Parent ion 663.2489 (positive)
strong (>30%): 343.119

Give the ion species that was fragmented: [2M+Na]+
Write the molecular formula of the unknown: C17H21ClN2O2
What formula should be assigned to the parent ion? C34H42Cl2N4NaO4+
Instrument: Bruker timsTOF Pro 2
Energy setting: 40 eV
Collision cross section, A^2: 257.5
